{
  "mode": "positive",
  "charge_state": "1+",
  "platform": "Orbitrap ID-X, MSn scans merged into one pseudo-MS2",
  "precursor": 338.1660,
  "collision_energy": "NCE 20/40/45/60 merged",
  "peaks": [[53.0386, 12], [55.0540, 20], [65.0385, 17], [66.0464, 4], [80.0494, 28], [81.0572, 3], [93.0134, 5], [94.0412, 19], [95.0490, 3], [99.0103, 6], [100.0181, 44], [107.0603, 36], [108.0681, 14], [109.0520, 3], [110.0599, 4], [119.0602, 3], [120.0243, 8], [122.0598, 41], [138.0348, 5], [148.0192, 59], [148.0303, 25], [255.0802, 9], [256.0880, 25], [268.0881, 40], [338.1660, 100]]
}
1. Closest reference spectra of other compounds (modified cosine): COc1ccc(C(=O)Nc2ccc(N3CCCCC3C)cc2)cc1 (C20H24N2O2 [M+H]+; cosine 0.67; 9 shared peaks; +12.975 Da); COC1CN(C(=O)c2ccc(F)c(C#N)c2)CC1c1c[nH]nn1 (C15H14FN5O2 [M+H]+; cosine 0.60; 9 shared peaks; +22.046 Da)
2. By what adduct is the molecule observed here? [M+H]+
3. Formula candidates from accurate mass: C12H21F6N3O (-0.5 ppm), C20H20FN3O (-0.9 ppm), C15H20F5N3 (+2.9 ppm), C16H29Cl2NO2 (+3.5 ppm), C13H17F2N9 (+3.6 ppm); 19 CHNOPSFCl formulas within 5 ppm
4. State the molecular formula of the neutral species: C20H20FN3O
5. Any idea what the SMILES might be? CC1CCCCN1c1ccc(NC(=O)c2ccc(C#N)cc2F)cc1
